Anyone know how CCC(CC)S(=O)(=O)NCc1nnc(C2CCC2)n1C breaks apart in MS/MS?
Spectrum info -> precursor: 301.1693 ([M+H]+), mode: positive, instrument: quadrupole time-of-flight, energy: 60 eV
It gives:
mz_array = { 68.0498, 69.0449, 82.0404, 110.0719, 122.0718, 123.0698, 137.0823, 138.1029, 139.0978, 141.0232, 150.1027, 167.0395 };
intensity_array = { 0.08, 0.03, 0.03, 1.00, 0.26, 0.06, 0.05, 0.07, 0.11, 0.07, 0.03, 0.10 };
CCS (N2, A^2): 172.4
